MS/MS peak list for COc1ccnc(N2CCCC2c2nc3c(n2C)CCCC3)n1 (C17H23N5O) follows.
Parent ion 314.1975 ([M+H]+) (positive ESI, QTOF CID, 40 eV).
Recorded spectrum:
> 109.0400, 2% <C5H5N2O+>
> 110.0970, 3%
> 137.1075, 4% <C8H13N2+>
> 161.1081, 6% <C10H13N2+>
> 173.1081, 3% <C11H13N2+>
> 174.1157, 5% <C11H14N2+>
> 178.0983, 27% <C9H12N3O+>
> 189.1396, 100% <C12H17N2+>
Collision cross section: 175.3
